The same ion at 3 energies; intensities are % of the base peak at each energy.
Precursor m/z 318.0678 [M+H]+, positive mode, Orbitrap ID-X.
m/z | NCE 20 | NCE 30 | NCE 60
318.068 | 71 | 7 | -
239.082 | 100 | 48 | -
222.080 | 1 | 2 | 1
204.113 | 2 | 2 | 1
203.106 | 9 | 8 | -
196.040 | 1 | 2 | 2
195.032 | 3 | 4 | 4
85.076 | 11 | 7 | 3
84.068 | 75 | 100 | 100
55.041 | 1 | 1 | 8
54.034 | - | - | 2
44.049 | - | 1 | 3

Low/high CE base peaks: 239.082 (C11H14ClN3O+) / 84.068 (C4H8N2+).
1. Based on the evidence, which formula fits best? C12H16ClN3O3S
2. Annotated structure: Cc1c(OCC2=NCCN2)ccc(Cl)c1NS(C)(=O)=O
3. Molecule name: Dabuzalgron
